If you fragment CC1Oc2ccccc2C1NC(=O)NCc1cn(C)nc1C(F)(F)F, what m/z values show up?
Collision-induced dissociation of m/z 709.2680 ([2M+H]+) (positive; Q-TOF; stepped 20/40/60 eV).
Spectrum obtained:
strong (>30%): 203.074 [C7H9F2N4O+] 355.138 [C16H18F3N4O2+]
medium (5-30%): 133.065 [C9H9O+] 140.063 160.070
Ion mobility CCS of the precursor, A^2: 248.4
